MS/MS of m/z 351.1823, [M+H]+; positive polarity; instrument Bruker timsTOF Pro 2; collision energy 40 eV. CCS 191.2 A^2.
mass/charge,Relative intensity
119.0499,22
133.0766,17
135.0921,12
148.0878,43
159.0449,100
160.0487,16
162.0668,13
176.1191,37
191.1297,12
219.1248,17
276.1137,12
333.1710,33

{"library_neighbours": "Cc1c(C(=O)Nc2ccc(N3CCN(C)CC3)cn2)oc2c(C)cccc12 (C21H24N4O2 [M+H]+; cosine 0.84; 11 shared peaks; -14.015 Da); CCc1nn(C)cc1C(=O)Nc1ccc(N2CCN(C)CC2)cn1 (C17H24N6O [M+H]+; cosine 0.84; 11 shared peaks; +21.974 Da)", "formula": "C20H22N4O2", "fragments": "333.1710 C20H21N4O+; 219.1248 C11H15N4O+; 176.1191 C10H14N3+; 162.0668 C8H8N3O+; 159.0449 C10H7O2+; 148.0878 C8H10N3+; 133.0766 C8H9N2+; 119.0499 C8H7O+", "name": "3-methyl-N-[5-(4-methylpiperazin-1-yl)pyridin-2-yl]-1-benzofuran-2-carboxamide", "smiles": "Cc1c(C(=O)Nc2ccc(N3CCN(C)CC3)cn2)oc2ccccc12"}
